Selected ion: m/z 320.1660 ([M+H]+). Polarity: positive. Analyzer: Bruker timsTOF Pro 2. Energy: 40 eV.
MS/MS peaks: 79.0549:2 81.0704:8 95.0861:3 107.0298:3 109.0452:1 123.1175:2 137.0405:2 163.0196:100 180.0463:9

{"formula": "C18H22FNO3", "smiles": "O=C(NCC1(CCO)CCCCC1)c1cc2cc(F)ccc2o1", "name": "5-fluoro-N-{[1-(2-hydroxyethyl)cyclohexyl]methyl}-1-benzofuran-2-carboxamide"}
